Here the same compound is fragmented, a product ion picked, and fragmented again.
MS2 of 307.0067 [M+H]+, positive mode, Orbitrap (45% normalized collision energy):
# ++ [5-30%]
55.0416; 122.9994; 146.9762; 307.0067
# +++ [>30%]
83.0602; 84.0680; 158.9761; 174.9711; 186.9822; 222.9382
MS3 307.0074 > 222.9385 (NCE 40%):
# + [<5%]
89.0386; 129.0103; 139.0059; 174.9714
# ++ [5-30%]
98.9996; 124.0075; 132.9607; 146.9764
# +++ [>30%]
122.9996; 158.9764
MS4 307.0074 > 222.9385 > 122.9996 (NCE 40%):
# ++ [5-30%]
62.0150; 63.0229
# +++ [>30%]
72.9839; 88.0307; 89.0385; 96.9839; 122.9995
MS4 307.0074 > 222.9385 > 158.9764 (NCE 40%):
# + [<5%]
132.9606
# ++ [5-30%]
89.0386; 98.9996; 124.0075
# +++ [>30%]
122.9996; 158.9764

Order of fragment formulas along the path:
C11H13Cl2N2O2S+ -(C4H8N2)-> C7H5Cl2O2S+ -(ClHO2S)-> C7H4Cl+
C11H13Cl2N2O2S+ -(C4H8N2)-> C7H5Cl2O2S+ -(O2S)-> C7H5Cl2+
1. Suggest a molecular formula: C11H12Cl2N2O2S
2. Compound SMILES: CC1=NCCN1S(=O)(=O)c1cc(C)c(Cl)cc1Cl
